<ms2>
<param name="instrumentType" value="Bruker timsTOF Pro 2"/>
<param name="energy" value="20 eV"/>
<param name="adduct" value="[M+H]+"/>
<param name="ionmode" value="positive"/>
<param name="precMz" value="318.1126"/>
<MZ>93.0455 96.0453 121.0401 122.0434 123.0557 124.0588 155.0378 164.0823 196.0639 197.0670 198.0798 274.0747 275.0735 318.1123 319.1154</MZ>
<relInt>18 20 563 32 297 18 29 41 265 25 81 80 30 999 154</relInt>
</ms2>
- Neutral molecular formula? C15H16ClN5O
- How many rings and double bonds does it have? 10
- Best-matching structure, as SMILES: Cc1ncncc1C(=O)N1CCN(c2ccc(Cl)cn2)CC1
- Putative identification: 5-[4-(5-chloropyridin-2-yl)piperazine-1-carbonyl]-4-methylpyrimidine
